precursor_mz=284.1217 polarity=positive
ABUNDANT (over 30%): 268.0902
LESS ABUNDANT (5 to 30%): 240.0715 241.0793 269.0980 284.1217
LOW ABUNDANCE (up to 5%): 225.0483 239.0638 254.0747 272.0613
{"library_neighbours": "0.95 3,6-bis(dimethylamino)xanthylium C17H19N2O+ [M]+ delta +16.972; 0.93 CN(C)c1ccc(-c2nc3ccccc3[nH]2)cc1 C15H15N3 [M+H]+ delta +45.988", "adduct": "[M]+", "formula": "C16H18N3S+", "class": "Organoheterocyclic compounds > Benzothiazines", "groups": "aniline nitrogen, benzene ring", "name": "3-N,3-N,7-N,7-N-tetramethylphenothiazin-5-ium-3,7-diamine", "smiles": "CN(C)c1ccc2nc3ccc(=[N+](C)C)cc-3sc2c1", "instrument": "Orbitrap ID-X", "collision_energy": "NCE 60"}
